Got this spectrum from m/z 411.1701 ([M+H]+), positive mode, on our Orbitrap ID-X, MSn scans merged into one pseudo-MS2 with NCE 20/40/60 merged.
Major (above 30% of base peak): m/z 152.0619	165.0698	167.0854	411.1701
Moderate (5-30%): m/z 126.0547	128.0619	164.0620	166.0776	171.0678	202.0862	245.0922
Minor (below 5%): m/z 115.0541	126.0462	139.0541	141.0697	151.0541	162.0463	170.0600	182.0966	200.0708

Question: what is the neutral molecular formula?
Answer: C26H22N2O3
Question: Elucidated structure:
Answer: c1c(C(=O)NC(c2ccccc2)c2ccccc2)c(OC)cc(=O)n1-c1ccccc1
